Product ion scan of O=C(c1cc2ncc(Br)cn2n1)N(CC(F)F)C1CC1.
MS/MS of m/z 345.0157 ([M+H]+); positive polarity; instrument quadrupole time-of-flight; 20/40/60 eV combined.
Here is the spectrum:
peak 223.946 100
peak 195.951 13
peak 168.940 9
peak 117.033 7
peak 116.934 7
peak 143.945 7
peak 345.014 3
peak 241.956 3
peak 141.929 3
Ion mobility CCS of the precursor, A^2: 162.9
